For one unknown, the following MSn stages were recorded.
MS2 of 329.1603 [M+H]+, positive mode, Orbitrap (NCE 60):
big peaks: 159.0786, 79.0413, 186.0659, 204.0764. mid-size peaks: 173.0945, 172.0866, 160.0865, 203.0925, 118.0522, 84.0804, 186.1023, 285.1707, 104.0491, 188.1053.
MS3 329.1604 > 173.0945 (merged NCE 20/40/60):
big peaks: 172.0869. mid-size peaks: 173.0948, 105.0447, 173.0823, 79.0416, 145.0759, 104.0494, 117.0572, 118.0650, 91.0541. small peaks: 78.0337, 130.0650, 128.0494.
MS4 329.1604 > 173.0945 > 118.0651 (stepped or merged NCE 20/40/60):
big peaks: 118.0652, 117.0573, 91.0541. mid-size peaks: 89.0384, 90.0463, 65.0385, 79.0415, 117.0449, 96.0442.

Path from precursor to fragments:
C17H21N4O3+ -(C7H10NO3)-> C10H11N3+ -(C2H3N2)-> C8H8N+
Question: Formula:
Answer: C17H20N4O3
Question: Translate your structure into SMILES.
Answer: n1ccc(-c2cc(C(=O)N3CCCCC3CC(=O)O)n(C)n2)cc1
